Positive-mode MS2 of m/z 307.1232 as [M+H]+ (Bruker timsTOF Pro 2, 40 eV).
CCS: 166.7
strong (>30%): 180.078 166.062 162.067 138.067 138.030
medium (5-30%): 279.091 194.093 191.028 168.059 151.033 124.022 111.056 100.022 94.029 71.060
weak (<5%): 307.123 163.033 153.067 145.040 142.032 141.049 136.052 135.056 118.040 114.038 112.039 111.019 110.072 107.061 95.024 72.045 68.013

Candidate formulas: C22H14N2 (+0.7 ppm), C14H18N4O2S (+2.9 ppm), C12H20FN2O4P (+4.7 ppm), C11H19F5N2S (-9.8 ppm); 43 CHNOPSFCl formulas within 10 ppm. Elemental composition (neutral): C14H18N4O2S. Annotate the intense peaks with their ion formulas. 166.062 C7H8N3O2+, 162.067 C8H8N3O+, 138.067 C6H8N3O+. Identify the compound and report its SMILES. CCOc1cc(N2CCOC(c3nc(C)cs3)C2)ncn1. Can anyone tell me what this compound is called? 4-(6-ethoxypyrimidin-4-yl)-2-(4-methyl-1,3-thiazol-2-yl)morpholine.
